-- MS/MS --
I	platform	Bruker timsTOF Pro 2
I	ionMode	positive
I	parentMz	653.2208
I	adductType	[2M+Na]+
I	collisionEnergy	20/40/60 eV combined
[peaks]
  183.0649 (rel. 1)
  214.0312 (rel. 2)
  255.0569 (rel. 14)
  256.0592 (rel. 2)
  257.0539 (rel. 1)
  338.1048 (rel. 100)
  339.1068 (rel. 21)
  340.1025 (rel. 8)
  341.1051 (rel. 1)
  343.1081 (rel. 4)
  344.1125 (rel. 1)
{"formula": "C15H17N5OS", "fragments": "338.1048 C15H17N5NaOS+", "smiles": "O=C1C(SCc2nnnn2C2CC2)CCN1c1ccccc1"}
